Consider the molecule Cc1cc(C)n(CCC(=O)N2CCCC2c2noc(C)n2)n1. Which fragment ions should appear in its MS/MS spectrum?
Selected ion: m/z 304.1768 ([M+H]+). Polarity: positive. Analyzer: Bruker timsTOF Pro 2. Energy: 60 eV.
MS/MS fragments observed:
68.0496 38 C4H6N+
70.0653 794 C4H8N+
95.0602 22 C5H7N2+
97.0763 999 C5H9N2+
109.0766 104 C6H9N2+
